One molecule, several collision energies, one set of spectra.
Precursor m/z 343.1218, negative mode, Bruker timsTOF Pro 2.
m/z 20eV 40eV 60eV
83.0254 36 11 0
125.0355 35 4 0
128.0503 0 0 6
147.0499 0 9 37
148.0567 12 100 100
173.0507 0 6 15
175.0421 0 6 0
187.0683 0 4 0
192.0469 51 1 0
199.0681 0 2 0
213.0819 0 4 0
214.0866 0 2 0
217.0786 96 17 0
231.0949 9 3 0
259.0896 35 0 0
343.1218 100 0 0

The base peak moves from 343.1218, C17H16FN4O3-, at the lowest energy to 148.0567, C9H7FN-, at the highest.
1. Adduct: [M-H]-
2. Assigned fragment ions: 259.0896 C14H12FN2O2-; 217.0786 C12H10FN2O-; 173.0507 C10H6FN2-; 148.0567 C9H7FN-; 125.0355 C5H5N2O2-; 83.0254 C3H3N2O-
3. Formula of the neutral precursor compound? C17H17FN4O3
4. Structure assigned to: 6-fluoro-4-methyl-2-[2-(5-methyl-1,3,4-oxadiazol-2-yl)morpholine-4-carbonyl]-1H-indole
5. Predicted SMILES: Cc1nnc(C2CN(C(=O)c3cc4c(C)cc(F)cc4[nH]3)CCO2)o1
